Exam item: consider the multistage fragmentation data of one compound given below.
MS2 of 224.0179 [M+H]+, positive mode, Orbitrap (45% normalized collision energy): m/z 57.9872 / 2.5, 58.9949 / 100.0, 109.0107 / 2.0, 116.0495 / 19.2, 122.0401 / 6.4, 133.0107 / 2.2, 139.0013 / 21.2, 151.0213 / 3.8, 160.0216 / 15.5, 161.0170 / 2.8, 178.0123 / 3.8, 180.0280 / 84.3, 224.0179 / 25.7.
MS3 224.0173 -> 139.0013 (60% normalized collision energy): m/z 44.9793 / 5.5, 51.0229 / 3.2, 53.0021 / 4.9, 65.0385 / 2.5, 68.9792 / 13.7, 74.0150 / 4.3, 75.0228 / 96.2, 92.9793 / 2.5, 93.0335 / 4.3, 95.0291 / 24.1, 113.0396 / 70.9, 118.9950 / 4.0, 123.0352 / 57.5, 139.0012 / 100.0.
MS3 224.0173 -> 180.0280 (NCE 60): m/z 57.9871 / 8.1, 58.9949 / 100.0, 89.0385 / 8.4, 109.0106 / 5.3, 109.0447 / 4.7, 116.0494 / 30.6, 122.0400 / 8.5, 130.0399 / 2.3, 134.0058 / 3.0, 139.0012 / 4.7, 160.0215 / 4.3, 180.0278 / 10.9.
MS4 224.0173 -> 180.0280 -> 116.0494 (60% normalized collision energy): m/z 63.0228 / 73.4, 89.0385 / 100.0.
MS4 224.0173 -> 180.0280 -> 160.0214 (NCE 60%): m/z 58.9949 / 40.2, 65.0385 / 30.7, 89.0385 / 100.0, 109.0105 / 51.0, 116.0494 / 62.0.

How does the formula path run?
C10H7FNO2S+ -(CO2)-> C9H7FNS+ -(FH)-> C9H6NS+
Formula	C10H6FNO2S
Smiles	O=C(O)c1cnc(-c2ccccc2F)s1
